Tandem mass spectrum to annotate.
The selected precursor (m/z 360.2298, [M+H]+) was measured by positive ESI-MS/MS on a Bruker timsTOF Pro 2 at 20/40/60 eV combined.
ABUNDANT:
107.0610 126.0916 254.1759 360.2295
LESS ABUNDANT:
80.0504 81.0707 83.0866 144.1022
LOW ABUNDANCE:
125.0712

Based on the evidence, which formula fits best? C20H29N3O3
Q: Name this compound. 4-(2-cyclopentylacetamido)-N-[4-(hydroxymethyl)pyridin-3-yl]cyclohexane-1-carboxamide
Give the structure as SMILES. O=C(CC1CCCC1)NC1CCC(C(=O)Nc2cnccc2CO)CC1
